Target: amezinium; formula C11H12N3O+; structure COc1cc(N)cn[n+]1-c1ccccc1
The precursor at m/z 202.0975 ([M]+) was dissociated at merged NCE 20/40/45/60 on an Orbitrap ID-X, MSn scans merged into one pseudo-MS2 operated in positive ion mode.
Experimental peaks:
m=51.023;h=9 / m=54.034;h=7 / m=65.038;h=8 / m=77.038;h=10 / m=79.054;h=4 / m=91.054;h=21 / m=93.057;h=8 / m=95.024;h=4 / m=95.049;h=22 / m=104.049;h=6 / m=105.045;h=4 / m=106.065;h=23 / m=107.073;h=2 / m=108.081;h=3 / m=130.065;h=2 / m=132.044;h=13 / m=159.055;h=15 / m=170.071;h=26 / m=186.066;h=38 / m=202.097;h=100
